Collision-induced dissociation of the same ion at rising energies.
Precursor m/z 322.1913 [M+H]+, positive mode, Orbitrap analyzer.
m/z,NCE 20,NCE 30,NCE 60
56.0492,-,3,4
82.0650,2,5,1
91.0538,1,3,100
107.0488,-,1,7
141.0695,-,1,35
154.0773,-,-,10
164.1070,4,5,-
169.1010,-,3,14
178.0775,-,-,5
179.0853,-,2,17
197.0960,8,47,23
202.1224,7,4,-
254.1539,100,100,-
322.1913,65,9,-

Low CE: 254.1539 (C17H20NO+) most intense. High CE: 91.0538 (C7H7+) most intense.
{"formula": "C20H23N3O", "smiles": "c1ccc(COc2cccc(CNCCCn3ccnc3)c2)cc1", "name": "N-[3-(benzyloxy)benzyl]-N-[3-(1H-imidazol-1-yl)propyl]amine"}
